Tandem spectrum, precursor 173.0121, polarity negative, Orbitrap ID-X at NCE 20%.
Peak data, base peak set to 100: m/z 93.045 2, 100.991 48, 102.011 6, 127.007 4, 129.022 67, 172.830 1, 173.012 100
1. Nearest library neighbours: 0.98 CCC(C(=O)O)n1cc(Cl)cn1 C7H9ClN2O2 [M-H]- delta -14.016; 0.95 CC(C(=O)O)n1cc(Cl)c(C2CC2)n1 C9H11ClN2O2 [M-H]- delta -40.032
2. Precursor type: [M-H]-
3. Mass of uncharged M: 174.0196
4. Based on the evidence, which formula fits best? C6H7ClN2O2
5. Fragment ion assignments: 129.022 C5H6ClN2-, 127.007 C5H4ClN2-, 100.991 C3H2ClN2-
6. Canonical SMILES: c1(Cl)cnn(C(C)C(=O)O)c1
